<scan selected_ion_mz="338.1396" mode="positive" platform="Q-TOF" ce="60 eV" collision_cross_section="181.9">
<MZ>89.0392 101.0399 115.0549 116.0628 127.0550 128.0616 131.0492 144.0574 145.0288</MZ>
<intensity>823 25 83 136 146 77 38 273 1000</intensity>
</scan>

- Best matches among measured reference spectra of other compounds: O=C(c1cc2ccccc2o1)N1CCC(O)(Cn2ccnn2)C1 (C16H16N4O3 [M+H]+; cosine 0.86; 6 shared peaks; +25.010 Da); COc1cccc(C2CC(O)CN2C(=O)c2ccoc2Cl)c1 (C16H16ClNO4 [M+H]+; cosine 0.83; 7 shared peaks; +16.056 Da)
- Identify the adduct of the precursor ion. [M+H]+
- Exact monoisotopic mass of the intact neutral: 337.1314
- Which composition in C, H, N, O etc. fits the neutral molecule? C20H19NO4
- Annotate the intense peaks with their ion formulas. 145.0288 C9H5O2+, 144.0574 C10H8O+, 127.0550 C10H7+, 116.0628 C9H8+, 89.0392 C7H5+
- Single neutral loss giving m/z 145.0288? C11H15NO2
- What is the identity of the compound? 1-(1-benzofuran-2-carbonyl)-5-(3-methoxyphenyl)pyrrolidin-3-ol
- Structure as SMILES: COc1cccc(C2CC(O)CN2C(=O)c2cc3ccccc3o2)c1
